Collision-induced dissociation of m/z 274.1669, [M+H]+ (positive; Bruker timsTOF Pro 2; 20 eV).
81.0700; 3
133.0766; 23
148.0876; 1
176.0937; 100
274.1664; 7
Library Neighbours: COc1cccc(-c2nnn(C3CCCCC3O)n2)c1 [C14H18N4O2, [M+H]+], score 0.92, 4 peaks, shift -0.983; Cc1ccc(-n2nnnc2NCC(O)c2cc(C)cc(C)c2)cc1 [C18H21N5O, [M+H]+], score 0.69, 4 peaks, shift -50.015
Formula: C14H19N5O
Rdbe: 8
Smiles: Cc1ccc(-n2nnnc2NC2CCC(O)CC2)cc1
